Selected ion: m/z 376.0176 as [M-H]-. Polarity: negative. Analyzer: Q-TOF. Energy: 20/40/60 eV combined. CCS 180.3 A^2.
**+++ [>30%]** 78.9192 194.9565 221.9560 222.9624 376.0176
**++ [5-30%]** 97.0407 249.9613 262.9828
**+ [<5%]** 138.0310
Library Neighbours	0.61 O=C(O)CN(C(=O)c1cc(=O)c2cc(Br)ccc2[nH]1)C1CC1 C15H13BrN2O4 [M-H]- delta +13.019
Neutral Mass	377.0236
Formula	C13H12BrN7O2
Precursor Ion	C13H11BrN7O2-
Smiles	CNC(=O)Cc1noc(Cn2nnc(-c3ccc(Br)cc3)n2)n1
Name	2-(5-{[5-(4-bromophenyl)-2H-1,2,3,4-tetrazol-2-yl]methyl}-1,2,4-oxadiazol-3-yl)-N-methylacetamide
